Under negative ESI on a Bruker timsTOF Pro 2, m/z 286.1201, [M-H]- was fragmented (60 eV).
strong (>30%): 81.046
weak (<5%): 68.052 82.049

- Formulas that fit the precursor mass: C15H17N3O3 (+1.3 ppm), C7H22ClN7OS (-7.4 ppm), C15H17F4N (-8.1 ppm), C10H23F2N3S2 (-9.6 ppm); 29 CHNOPSFCl formulas within 10 ppm
- Give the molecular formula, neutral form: C15H17N3O3
- Major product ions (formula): 81.046 C4H5N2-
- Double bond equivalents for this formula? 9
- Elucidated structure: CCn1nc(C)cc1C(=O)Nc1ccc(C)cc1C(=O)O
